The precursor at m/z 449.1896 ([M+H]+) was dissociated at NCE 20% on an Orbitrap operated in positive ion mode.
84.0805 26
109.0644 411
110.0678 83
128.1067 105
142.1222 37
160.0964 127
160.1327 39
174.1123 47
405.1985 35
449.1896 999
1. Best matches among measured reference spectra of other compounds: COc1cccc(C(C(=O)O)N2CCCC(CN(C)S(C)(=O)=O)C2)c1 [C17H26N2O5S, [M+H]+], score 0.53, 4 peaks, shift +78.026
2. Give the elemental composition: C25H28N2O4Si
3. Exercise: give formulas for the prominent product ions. 405.1985 C24H29N2O2Si+
4. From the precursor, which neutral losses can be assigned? CO2 (carbon dioxide) to 405.1985
5. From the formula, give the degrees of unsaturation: 14
6. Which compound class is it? Camptothecins
7. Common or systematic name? Karenitecin
8. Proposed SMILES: CCC1(O)C(=O)OCc2c1cc1n(c2=O)Cc2c-1nc1ccccc1c2CC[Si](C)(C)C
